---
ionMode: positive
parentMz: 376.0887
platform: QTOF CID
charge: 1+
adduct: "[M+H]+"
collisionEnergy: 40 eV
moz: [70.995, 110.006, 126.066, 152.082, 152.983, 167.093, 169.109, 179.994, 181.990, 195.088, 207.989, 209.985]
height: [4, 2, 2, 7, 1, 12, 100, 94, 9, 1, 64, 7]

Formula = C16H17N5O2S2
Smiles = [nH]1[nH]c(=O)nc1C1CCN(C(=O)Cc2csc(-c3cccs3)n2)CC1
Name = 5-(1-{2-[2-(thiophen-2-yl)-1,3-thiazol-4-yl]acetyl}piperidin-4-yl)-2,3-dihydro-1H-1,2,4-triazol-3-one
